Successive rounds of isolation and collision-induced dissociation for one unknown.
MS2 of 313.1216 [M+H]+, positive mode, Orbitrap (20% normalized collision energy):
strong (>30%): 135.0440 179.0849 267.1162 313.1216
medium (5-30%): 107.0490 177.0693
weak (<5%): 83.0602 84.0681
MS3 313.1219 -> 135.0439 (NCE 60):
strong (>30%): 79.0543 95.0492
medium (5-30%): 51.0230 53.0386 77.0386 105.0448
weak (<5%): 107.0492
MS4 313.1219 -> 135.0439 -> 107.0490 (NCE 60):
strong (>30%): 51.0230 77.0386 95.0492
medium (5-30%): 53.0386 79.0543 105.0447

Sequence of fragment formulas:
C14H21N2O4S+ -(C6H14N2O2S)-> C8H7O2+ -(CO)-> C7H7O+
1. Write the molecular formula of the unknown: C14H20N2O4S
2. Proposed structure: CCS(=O)(=O)N1CCN(C(C(=O)O)c2ccccc2)CC1
